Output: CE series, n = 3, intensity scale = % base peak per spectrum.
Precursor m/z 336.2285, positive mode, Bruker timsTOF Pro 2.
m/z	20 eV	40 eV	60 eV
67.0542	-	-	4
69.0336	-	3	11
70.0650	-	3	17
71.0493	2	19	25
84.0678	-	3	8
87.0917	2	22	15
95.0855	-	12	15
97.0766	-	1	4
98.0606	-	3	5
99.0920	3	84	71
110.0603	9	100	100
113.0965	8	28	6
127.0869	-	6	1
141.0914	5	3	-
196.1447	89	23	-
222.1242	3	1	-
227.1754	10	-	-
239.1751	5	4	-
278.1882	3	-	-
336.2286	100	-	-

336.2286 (C18H30N3O3+) is most intense at low collision energy but is overtaken by 110.0603 (C6H8NO+) at high collision energy.
{"adduct": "[M+H]+", "fragments": "227.1754 C12H23N2O2+; 196.1447 C10H18N3O+; 113.0965 C7H13O+; 110.0603 C6H8NO+; 99.0920 C5H11N2+; 95.0855 C7H11+; 87.0917 C4H11N2+; 71.0493 C4H7O+", "formula": "C18H29N3O3", "name": "1-[(4,5-dimethyl-1,3-oxazol-2-yl)methyl]-4-(2-ethyloxane-3-carbonyl)piperazine", "smiles": "CCC1OCCCC1C(=O)N1CCN(Cc2nc(C)c(C)o2)CC1"}
